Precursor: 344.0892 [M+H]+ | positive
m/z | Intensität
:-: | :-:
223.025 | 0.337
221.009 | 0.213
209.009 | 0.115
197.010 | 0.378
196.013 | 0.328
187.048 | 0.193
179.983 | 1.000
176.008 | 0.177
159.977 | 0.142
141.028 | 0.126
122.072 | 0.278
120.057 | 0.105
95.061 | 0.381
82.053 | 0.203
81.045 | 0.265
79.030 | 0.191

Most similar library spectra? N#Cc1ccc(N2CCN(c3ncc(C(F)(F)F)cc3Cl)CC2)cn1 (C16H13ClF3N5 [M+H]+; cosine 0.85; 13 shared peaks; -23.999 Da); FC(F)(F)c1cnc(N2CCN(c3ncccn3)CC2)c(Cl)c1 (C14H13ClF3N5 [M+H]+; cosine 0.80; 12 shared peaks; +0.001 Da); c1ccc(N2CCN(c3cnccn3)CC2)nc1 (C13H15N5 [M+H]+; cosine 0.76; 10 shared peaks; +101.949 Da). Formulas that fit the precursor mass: C13H14FN3O7 (+1.0 ppm), C14H13ClF3N5 (+2.2 ppm), C12H17F3NO5P (+6.6 ppm), C8H16F2N7O2PS (+8.0 ppm); 86 CHNOPSFCl formulas within 10 ppm. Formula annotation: C14H13ClF3N5. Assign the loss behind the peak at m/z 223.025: C6H7N3. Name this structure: 2-{4-[3-chloro-5-(trifluoromethyl)pyridin-2-yl]piperazin-1-yl}pyrazine. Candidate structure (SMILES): FC(F)(F)c1cnc(N2CCN(c3cnccn3)CC2)c(Cl)c1. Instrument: Bruker timsTOF Pro 2. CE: 60 eV. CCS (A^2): 180.8.
